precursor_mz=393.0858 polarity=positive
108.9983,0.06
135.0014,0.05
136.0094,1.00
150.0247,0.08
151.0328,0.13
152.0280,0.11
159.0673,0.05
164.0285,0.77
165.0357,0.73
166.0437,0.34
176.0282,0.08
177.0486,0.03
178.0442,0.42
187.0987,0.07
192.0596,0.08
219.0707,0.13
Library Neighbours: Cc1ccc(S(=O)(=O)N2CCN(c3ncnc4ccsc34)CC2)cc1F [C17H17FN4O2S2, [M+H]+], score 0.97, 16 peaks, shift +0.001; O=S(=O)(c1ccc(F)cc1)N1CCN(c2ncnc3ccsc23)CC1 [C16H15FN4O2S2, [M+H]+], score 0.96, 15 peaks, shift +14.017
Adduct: [M+H]+
Formula: C17H17FN4O2S2
Fragments: 176.0282 C8H6N3S+, 166.0437 C7H8N3S+, 152.0280 C6H6N3S+, 136.0094 C6H4N2S+, 135.0014 C6H3N2S+
Smiles: Cc1ccc(S(=O)(=O)N2CCN(c3ncnc4ccsc34)CC2)c(F)c1
Instrument: Bruker timsTOF Pro 2
Collision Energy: 60 eV
Ccs: 186.2
